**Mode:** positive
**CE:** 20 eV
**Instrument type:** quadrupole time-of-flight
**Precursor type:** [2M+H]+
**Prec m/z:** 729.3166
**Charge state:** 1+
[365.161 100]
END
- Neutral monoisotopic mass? 364.1535
- Neutral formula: C20H20N4O3
